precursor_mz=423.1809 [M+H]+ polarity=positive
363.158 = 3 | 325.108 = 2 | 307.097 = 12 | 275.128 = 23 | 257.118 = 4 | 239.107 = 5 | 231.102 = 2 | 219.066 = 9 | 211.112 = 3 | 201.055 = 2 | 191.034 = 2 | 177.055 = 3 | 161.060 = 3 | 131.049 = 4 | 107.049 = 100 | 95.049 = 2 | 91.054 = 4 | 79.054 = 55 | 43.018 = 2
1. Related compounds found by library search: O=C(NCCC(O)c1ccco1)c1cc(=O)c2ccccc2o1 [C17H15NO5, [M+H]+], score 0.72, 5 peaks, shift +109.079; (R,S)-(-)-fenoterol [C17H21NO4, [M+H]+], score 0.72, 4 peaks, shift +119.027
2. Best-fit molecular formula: C25H26O6
3. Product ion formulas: 307.097 C19H15O4+, 275.128 C16H19O4+, 239.107 C16H15O2+, 219.066 C12H11O4+, 79.054 C6H7+
4. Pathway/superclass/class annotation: Shikimates and Phenylpropanoids; Coumarins; Pyranocoumarins
5. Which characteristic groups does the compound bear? carboxylic acid, ketone, phenol, benzene ring
6. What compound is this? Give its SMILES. CC1Oc2c(c(O)c3c(c2C(CC(=O)O)c2ccccc2)OC(C)(C)C=C3)C(=O)C1C
7. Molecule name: 3-[(7S,8S)-5-hydroxy-2,2,7,8-tetramethyl-6-oxo-7,8-dihydropyrano[3,2-g]chromen-10-yl]-3-phenylpropanoic acid
8. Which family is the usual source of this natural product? Calophyllaceae
9. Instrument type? Orbitrap ID-X
10. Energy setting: NCE 60
